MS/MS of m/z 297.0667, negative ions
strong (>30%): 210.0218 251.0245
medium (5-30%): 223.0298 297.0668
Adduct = [M-H]-
Neutral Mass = 298.0736
Candidate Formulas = C9H8F2N8O2 (+0.5 ppm), C11H14N4O4S (+1.3 ppm), C10H19ClN2O4S (-4.8 ppm), C11H17ClF2N2OS (+7.2 ppm), C8H16Cl2N6O2 (+9.4 ppm); 54 CHNOPSFCl formulas within 10 ppm
Formula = C11H14N4O4S
Precursor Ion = C11H13N4O4S-
Fragments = 251.0245 C9H7N4O3S-; 223.0298 C8H7N4O2S-
Neutral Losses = C2H6O (ethanol) to 251.0245
Name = ethyl 2-[(1,3-dimethyl-2,6-dioxo-2,3,6,7-tetrahydro-1H-purin-8-yl)sulfanyl]acetate
Smiles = S(CC(=O)OCC)c1nc2c([nH]1)c(=O)n(C)c(=O)n2C
Instrument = Bruker timsTOF Pro 2
Collision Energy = 20 eV
Ccs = 166.3
